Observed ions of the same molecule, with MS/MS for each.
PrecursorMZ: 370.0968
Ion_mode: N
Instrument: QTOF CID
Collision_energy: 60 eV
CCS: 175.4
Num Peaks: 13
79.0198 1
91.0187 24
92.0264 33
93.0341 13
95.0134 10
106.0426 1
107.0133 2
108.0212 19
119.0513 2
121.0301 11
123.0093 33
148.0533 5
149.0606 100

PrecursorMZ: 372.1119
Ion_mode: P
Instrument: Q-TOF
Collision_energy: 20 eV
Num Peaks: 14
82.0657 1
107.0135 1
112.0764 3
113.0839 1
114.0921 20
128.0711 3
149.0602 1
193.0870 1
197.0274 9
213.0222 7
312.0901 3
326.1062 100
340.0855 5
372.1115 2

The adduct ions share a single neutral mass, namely 371.1041 from 370.0968 as [M-H]-, 371.1046 from 372.1119 as [M+H]+.
formula	C16H21NO7S
fragments	from the [M-H]- precursor, 149.0606 C9H9O2-; 123.0093 C6H3O3-; 108.0212 C6H4O2-; 92.0264 C6H4O-; 91.0187 C6H3O-
smiles	COCC1(C(=O)O)CCCN1S(=O)(=O)c1cccc2c1OCCCO2
name	1-(3,4-dihydro-2H-1,5-benzodioxepine-6-sulfonyl)-2-(methoxymethyl)pyrrolidine-2-carboxylic acid
